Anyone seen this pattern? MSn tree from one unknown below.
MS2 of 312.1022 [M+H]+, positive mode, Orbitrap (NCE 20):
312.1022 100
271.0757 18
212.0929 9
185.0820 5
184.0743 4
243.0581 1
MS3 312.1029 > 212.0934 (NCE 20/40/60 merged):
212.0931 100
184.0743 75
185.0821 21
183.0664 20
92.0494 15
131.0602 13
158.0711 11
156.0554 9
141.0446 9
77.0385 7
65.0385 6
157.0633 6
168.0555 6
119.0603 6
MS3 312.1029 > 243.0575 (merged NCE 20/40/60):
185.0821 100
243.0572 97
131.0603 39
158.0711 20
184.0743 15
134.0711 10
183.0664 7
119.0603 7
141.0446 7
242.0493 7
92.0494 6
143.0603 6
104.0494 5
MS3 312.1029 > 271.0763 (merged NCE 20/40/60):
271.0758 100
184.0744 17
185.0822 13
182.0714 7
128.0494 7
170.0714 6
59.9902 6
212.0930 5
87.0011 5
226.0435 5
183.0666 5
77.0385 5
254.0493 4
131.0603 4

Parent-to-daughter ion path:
C14H14N7S+ -(C3H5N2)-> C11H9N5S+
C14H14N7S+ -(C2H3N)-> C12H11N6S+
Write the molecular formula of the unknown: C14H13N7S
Compound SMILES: CC1=Nn2c(nnc2-c2cnn(-c3ccccc3)c2N)SC1
